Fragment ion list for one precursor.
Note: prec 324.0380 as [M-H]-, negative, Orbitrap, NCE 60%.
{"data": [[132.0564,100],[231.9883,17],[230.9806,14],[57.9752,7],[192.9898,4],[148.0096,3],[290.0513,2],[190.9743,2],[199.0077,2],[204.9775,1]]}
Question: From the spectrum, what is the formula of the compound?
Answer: C15H11N5S2
Question: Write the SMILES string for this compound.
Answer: Cc1ccncc1Nc1nc(-c2ccc3nsnc3c2)cs1
